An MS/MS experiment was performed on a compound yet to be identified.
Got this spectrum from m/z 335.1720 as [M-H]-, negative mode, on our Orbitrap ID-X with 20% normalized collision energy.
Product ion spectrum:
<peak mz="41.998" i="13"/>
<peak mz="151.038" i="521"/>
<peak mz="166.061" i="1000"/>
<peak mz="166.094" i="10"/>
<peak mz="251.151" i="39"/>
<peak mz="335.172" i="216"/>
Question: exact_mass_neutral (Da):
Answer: 336.1798
Question: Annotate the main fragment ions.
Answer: 251.151 C12H19N4O2-; 166.061 C7H8N3O2-; 151.038 C6H5N3O2-
Question: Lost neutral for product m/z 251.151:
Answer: C4H4O2
Question: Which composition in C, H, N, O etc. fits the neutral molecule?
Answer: C16H24N4O4
Question: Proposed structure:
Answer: COc1ncc(NC(=O)NC2CC(C)(C)OC2(C)C)cc1C(N)=O
